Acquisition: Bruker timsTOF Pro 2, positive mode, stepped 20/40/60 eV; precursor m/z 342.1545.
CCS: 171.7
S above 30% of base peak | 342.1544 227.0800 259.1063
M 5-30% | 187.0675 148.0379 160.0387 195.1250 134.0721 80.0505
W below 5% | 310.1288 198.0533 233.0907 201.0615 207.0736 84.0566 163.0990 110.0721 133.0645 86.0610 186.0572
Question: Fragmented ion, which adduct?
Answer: [M+H]+
Question: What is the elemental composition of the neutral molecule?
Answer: C15H18F3N5O
Question: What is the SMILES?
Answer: COC1CC(c2nc(C)n[nH]2)N(Cc2ncccc2C(F)(F)F)C1
